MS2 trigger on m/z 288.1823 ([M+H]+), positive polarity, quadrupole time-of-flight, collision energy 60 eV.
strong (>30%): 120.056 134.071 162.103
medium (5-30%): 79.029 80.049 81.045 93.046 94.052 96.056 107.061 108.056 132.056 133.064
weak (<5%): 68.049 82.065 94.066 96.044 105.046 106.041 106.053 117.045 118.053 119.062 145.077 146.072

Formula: C15H21N5O
Groups: tertiary amine; aniline nitrogen; pyrrolidine
Name: methyl[(3-methyl-1,2-oxazol-5-yl)methyl]{[1-(pyridazin-3-yl)pyrrolidin-2-yl]methyl}amine
Smiles: Cc1cc(CN(C)CC2CCCN2c2cccnn2)on1
